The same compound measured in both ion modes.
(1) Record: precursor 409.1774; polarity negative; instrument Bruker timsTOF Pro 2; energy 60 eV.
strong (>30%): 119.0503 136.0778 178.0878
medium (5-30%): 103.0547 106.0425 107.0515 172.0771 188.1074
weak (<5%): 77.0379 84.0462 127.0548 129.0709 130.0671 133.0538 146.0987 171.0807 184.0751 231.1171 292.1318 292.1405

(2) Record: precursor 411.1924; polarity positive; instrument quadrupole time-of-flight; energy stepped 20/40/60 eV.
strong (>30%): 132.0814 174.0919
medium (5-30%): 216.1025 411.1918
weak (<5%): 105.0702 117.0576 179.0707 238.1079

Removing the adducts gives 410.1847 from 409.1774 as [M-H]-, 410.1851 from 411.1924 as [M+H]+.
1. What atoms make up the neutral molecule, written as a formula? C23H26N2O5
2. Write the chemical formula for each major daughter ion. from the [M-H]- precursor, 188.1074 C12H14NO-, 178.0878 C10H12NO2-, 136.0778 C8H10NO-, 119.0503 C8H7O-, 106.0425 C7H6O-
3. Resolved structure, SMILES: CC(=O)N1CCc2ccccc2C1CC(=O)NCCc1ccc(OCC(=O)O)cc1
